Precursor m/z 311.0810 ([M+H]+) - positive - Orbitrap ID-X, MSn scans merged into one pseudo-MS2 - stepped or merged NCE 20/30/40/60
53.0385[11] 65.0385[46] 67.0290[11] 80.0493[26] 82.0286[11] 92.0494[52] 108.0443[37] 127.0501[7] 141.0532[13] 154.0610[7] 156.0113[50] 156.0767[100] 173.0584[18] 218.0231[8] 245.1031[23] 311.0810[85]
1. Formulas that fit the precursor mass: C12H14N4O4S (+0.5 ppm), C10H16F2N4OS2 (+1.2 ppm), C9H18ClF3N2O2S (+2.5 ppm); 35 CHNOPSFCl formulas within 5 ppm
2. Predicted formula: C12H14N4O4S
3. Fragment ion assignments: 218.0231 C6H8N3O4S+; 156.0767 C6H10N3O2+; 156.0113 C6H6NO2S+; 141.0532 C5H7N3O2+; 92.0494 C6H6N+
4. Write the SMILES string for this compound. COc1cc(NS(=O)(=O)c2ccc(N)cc2)nc(OC)n1
5. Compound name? sulfadimethoxine
